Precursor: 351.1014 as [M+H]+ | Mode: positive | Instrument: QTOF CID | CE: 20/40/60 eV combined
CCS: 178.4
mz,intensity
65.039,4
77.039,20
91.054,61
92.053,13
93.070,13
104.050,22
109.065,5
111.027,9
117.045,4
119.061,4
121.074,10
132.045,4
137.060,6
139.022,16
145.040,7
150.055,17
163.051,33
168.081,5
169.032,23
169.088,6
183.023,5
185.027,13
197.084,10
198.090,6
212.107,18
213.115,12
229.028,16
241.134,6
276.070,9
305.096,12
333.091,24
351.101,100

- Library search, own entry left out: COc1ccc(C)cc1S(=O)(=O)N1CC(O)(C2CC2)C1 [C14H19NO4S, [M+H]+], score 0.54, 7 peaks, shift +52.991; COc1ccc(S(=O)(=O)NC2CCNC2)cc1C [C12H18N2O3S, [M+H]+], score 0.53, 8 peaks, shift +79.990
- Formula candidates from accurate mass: C11H21F3N2O3S2 (-1.3 ppm), C16H18N2O5S (+1.4 ppm), C13H22ClF3O3S (+3.1 ppm), C12H17F2N4O4P (-4.1 ppm), C16H21ClF2O2S (+6.4 ppm); 114 CHNOPSFCl formulas within 10 ppm
- Composition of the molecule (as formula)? C16H18N2O5S
- Peak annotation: 333.091 C16H17N2O4S+, 169.032 C8H9O2S+, 163.051 C8H7N2O2+, 104.050 C7H6N+, 91.054 C7H7+
- Which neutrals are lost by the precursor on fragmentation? H2O (water) to 333.091
- Informative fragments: 77.039 = phenyl
- Which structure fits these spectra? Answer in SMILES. c1(C(=O)O)cccc(CCNS(=O)(=O)c2cc(C)ccc2OC)n1
- Molecule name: 6-[2-(2-methoxy-5-methylbenzenesulfonamido)ethyl]pyridine-2-carboxylic acid
